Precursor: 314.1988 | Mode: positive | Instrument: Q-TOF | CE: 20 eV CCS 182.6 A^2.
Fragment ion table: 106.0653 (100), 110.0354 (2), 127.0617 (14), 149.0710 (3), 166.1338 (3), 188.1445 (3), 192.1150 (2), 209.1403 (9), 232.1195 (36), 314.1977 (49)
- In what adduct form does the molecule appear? [M+H]+
- What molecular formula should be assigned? C17H23N5O
- Compound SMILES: O=C(NCCc1ccncc1)Nc1ccnn1C1CCCCC1
